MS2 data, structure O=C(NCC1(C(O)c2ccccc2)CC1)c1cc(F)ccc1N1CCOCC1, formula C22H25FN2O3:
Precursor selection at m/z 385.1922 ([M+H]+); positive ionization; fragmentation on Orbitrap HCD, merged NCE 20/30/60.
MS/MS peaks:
mass=115.0539;height=8
mass=123.0238;height=13
mass=128.0618;height=7
mass=135.0476;height=8
mass=135.0601;height=4
mass=136.0555;height=5
mass=143.0855;height=15
mass=150.0711;height=17
mass=161.0632;height=4
mass=162.0712;height=29
mass=164.0504;height=11
mass=178.0661;height=22
mass=190.0662;height=4
mass=208.0769;height=100
mass=367.1810;height=52
mass=385.1918;height=4
